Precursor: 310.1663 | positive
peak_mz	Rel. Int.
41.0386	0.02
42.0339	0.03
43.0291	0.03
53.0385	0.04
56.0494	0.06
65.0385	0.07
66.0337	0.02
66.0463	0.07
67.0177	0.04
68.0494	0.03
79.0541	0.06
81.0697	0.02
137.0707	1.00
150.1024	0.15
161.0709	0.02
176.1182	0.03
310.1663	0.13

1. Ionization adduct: [M+H]+
2. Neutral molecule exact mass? 309.1590
3. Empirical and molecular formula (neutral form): C17H19N5O
4. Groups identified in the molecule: amide; benzene ring; imidazole; pyrazole
5. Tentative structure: Cc1nn(C)c(C)c1C(=O)N1CC(n2cnc3ccccc32)C1
6. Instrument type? Orbitrap ID-X, MSn scans merged into one pseudo-MS2
7. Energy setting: merged NCE 20/30/40/45/60
